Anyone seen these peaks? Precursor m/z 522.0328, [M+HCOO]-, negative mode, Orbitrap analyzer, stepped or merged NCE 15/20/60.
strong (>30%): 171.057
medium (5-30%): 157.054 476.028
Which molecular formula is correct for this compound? C20H20BrN3O4S
Annotated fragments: 476.028 C20H19BrN3O4S-, 171.057 C10H7N2O-
Which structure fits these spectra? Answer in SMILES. CCOc1ccc(Br)cc1S(=O)(=O)NCCn1nc(-c2ccccc2)ccc1=O
